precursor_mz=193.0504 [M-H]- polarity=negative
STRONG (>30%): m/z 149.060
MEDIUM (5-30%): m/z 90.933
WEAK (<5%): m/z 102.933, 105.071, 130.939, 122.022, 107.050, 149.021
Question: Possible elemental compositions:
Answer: C8H12F2OS (-0.1 ppm), C10H10O4 (-1.2 ppm), C5H11ClN4O2 (+3.2 ppm)
Question: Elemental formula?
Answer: C10H10O4
Question: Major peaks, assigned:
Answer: 149.060 C9H9O2-
Question: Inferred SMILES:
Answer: O=C(O)C1COc2cc(O)ccc2C1
Question: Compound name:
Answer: 7-hydroxychromane-3-carboxylic acid
Question: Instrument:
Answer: Orbitrap ID-X
Question: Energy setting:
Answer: 20% (normalized)
